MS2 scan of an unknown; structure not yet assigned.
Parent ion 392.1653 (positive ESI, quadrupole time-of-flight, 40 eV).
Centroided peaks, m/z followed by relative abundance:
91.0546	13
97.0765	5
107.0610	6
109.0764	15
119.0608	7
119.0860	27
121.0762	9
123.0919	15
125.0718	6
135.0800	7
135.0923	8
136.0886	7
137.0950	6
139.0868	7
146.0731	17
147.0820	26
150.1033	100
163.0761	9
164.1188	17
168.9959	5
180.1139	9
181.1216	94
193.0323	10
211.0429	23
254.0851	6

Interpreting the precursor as [M+H]+ gives M = 392.1653 - 1.0073, i.e. 391.1580 Da.
Elemental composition C19H25N3O4S (+3.7 ppm, RDBE 9), picked from 107 formulas within 10 ppm.
Product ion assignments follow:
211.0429 C10H11O3S+, loss of C9H15N3O
193.0323 C10H9O2S+, loss of C9H17N3O2
164.1188 C9H14N3+, loss of C10H12O4S
150.1033 C8H12N3+, loss of C11H14O4S
147.0820 C10H11O+, loss of C9H15N3O3S
123.0919 C7H11N2+, loss of C12H15NO4S
119.0860 C9H11+, loss of C10H15N3O4S
109.0764 C6H9N2+, loss of C13H17NO4S
91.0546 C7H7+, loss of C12H19N3O4S; benzyl/tropylium
Rough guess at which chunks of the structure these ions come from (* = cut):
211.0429 *S(=O)(=O)c1cccc2c1OC(C)(C)C2
147.0820 *c1cccc2c1OC(C)(C)C2
123.0919 *CC(*)c1cnn(CC)c1
109.0764 *C(*)c1cnn(CC)c1
We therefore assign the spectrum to CCn1cc(C2CN(S(=O)(=O)c3cccc4c3OC(C)(C)C4)CCO2)cn1, a compound of formula C19H25N3O4S.
